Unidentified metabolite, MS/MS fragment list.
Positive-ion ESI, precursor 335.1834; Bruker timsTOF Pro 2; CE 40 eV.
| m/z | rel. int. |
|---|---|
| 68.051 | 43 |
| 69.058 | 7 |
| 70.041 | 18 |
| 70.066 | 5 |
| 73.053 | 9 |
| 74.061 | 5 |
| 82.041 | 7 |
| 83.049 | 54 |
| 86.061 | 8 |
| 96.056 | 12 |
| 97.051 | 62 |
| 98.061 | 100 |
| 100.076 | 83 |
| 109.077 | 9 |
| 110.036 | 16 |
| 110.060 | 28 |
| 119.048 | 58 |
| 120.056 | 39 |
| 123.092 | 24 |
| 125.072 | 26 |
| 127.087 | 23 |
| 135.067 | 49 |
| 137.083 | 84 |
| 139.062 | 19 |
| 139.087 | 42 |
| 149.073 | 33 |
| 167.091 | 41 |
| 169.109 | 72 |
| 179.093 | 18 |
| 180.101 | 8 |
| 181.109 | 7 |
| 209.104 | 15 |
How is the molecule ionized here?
[M+H]+
Write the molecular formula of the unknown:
C15H22N6O3
Report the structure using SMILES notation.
COC1CC(c2ncn[nH]2)N(C(=O)COc2c(C)nn(C)c2C)C1
